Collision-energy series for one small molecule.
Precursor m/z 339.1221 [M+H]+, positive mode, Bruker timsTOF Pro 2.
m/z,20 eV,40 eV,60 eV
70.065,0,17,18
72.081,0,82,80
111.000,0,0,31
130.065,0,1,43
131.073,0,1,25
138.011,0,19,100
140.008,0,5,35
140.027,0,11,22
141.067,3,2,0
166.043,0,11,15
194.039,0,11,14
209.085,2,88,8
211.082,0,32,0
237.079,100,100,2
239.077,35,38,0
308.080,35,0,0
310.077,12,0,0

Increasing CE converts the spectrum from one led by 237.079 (C12H14ClN2O+) to one led by 138.011 (C7H5ClN+).
What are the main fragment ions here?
308.080 C14H15ClN3O3+; 237.079 C12H14ClN2O+; 209.085 C11H14ClN2+; 194.039 C10H9ClNO+; 166.043 C9H9ClN+; 140.027 C7H7ClN+; 138.011 C7H5ClN+; 131.073 C9H9N+
What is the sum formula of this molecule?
C15H19ClN4O3
What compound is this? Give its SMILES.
CNC(=O)NC(=O)CN(C)C1CCN(c2ccccc2Cl)C1=O
